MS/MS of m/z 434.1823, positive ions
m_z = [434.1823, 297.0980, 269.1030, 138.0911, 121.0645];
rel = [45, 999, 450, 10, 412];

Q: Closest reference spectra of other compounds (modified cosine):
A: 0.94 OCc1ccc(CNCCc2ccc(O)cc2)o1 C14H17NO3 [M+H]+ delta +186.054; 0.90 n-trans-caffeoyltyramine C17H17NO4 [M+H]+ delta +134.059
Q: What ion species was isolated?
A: [M+H]+
Q: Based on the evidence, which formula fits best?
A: C23H23N5O4
Q: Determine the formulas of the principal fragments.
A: 297.0980 C15H13N4O3+, 269.1030 C14H13N4O2+, 121.0645 C8H9O+
Q: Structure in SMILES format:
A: CCOc1ccc(-c2cc3c(=O)n(CC(=O)NCc4cccc(OC)c4)ncn3n2)cc1
Q: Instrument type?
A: Orbitrap ID-X
Q: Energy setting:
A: 15% (normalized)
